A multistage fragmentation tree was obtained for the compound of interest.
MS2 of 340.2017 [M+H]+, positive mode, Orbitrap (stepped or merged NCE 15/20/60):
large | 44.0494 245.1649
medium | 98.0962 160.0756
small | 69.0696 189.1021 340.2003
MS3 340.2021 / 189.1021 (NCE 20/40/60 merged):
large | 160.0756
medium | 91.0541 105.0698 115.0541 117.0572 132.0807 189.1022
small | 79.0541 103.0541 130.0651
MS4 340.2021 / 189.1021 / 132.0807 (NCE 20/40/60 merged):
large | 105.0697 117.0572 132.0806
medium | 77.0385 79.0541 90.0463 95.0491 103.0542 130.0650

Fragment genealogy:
C20H26N3O2+, minus C9H13NO gives C11H13N2O+, minus C2H3NO gives C9H10N+
{"formula": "C20H25N3O2", "smiles": "Cc1cc(C)cc(NC(=O)N2CCCC(COc3ccncc3)C2)c1"}
